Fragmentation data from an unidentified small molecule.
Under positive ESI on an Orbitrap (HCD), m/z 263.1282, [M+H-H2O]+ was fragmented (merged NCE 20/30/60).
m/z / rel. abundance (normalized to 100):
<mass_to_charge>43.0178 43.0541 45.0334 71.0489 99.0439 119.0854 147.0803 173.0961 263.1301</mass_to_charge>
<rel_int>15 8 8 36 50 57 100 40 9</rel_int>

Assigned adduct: [M+H-H2O]+. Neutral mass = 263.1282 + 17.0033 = 280.1315 Da.
There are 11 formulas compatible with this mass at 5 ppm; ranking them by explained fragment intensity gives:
C15H20O5 +1.5 ppm, 100%
C10H21ClN4O3 +4.5 ppm, 50%
C13H22F2O2S +2.3 ppm, 40%
C12H21FO6 -2.6 ppm, 37%
Best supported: C15H20O5, mass error +1.5 ppm, RDBE 6.
Annotated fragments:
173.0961 C12H13O+, loss of C3H6O3
147.0803 C10H11O+, loss of C5H8O3
119.0854 C9H11+, loss of C6H8O4
99.0439 C5H7O2+, loss of C10H12O2
71.0489 C4H7O+, loss of C11H12O3
45.0334 C2H5O+, loss of C13H14O3
43.0178 C2H3O+, loss of C13H16O3
Confirmed: C=C(CO)C12OC1C1(C)C(=CC2=O)C(O)C(O)CC1C (C15H20O5).
Stereo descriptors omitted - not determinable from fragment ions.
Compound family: Prenol lipids / Sesquiterpenoids
